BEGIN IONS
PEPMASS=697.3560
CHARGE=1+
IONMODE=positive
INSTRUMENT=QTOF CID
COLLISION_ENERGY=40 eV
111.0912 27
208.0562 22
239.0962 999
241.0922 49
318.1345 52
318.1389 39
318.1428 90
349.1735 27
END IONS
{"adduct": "[2M+H]+", "formula": "C16H24N6OS", "smiles": "CCc1nnc(CNC2CC(=O)N(C)C2c2c(C)nn(C)c2C)s1"}
